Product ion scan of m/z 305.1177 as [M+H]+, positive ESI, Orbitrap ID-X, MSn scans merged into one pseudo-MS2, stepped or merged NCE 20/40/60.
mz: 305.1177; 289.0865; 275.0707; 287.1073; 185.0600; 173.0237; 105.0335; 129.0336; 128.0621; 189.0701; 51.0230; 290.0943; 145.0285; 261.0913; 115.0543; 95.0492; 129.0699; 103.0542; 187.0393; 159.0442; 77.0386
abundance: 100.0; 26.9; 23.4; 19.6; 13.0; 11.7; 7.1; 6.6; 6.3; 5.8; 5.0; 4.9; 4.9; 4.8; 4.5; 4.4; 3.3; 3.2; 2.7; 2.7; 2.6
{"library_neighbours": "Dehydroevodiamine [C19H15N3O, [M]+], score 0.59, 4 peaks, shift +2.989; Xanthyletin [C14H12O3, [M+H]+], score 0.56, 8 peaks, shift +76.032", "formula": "C20H16O3", "fragments": "289.0865 C19H13O3+, 287.1073 C20H15O2+, 275.0707 C18H11O3+", "neutral_losses": "H2O (water) to 287.1073", "class": "Phenylpropanoids and polyketides > Flavonoids > Pyranoflavonoids", "smiles": "c12ccc3c(=O)cc(-c4ccccc4)oc3c1C=CC(C)(C)O2", "name": "8,8-Dimethyl-2-phenyl-4H,8H-benzo(1,2-b:3,4-b')dipyran-4-one", "reported_from": "Lonchocarpus subglaucescens"}
